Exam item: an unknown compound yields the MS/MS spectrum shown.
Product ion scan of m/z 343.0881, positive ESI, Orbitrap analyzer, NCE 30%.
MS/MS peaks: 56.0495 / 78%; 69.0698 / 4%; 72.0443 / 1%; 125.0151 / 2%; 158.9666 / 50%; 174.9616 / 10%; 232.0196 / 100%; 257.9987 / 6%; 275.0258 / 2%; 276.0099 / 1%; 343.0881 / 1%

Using [M+H]+, the arithmetic 343.0881 - 1.0073 gives 342.0808 Da for M.
Within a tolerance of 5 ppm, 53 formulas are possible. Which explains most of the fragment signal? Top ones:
C15H19ClN2O3S +1.0 ppm, 100%
C8H19ClN8OS2 -1.0 ppm, 100%
C14H19N2O4PS +1.5 ppm, 100%
Same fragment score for C15H19ClN2O3S and C8H19ClN8OS2; reported formula C15H19ClN2O3S (error +1.0 ppm, RDBE 7).
Main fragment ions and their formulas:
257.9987 C10H9ClNO3S+, loss of C5H11N
232.0196 C9H11ClNO2S+, loss of C6H9NO
174.9616 C6H4ClO2S+, loss of C9H16N2O
158.9666 C6H4ClOS+, loss of C9H16N2O2
69.0698 C5H9+, loss of C10H11ClN2O3S
56.0495 C3H6N+, loss of C12H14ClNO3S
Cleaved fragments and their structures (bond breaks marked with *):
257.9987 *C(=O)N1CC(S(=O)(=O)c2ccc(Cl)cc2)C1
232.0196 *N1CC(S(=O)(=O)c2ccc(Cl)cc2)C1
174.9616 *S(=O)(=O)c1ccc(Cl)cc1
69.0698 *C1CCCC1
Candidate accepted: O=C(NC1CCCC1)N1CC(S(=O)(=O)c2ccc(Cl)cc2)C1, C15H19ClN2O3S.
